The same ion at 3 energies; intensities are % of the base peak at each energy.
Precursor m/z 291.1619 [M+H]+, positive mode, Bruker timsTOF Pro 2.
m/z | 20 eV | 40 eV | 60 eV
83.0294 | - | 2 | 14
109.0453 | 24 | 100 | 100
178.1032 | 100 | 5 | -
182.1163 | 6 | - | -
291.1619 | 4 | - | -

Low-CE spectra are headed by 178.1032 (C11H13FN+); high-CE spectra are headed by 109.0453 (C7H6F+).
For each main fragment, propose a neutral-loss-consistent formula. 178.1032 C11H13FN+; 109.0453 C7H6F+
Empirical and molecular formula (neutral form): C15H19FN4O
Structure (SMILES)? CN(C)c1noc(CN(Cc2ccccc2F)C2CC2)n1
